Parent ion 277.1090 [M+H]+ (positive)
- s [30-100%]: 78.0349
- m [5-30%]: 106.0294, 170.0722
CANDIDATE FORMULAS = C13H21FOS2 (-0.2 ppm), C16H12N4O (+2.2 ppm), C6H18F2N6S2 (+5.4 ppm), C9H9FN10 (+7.8 ppm), C11H18FN2O3P (-7.9 ppm); 26 CHNOPSFCl formulas within 10 ppm
FORMULA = C16H12N4O
PRECURSOR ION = C16H13N4O+
GROUPS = amide; pyridine
SMILES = O=C(c1cccnc1)N(c1ccccn1)c1ccccn1
INSTRUMENT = Bruker timsTOF Pro 2
COLLISION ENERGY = 60 eV
CCS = 159.2
